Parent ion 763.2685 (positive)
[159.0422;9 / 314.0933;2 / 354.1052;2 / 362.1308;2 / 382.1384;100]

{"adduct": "[2M+H]+", "neutral_mass": "381.1300", "formula": "C18H18F3N3O3", "smiles": "FC(F)(F)c1cccc(Cn2nc3c(cc2=O)CN(C(=O)OCC)CC3)c1", "instrument": "Bruker timsTOF Pro 2", "collision_energy": "20/40/60 eV combined", "ccs": "262.1"}
